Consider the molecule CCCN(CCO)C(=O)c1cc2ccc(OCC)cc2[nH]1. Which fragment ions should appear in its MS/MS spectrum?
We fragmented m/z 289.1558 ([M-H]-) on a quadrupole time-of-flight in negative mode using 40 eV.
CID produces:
131.0378 999 C8H5NO-
230.1052 214 C13H14N2O2-
160.0773 120 C10H10NO-
172.0770 119 C11H10NO-
130.0307 112 C8H4NO-
158.0607 85 C10H8NO-
242.1051 82 C14H14N2O2-
159.0322 75 C9H5NO2-
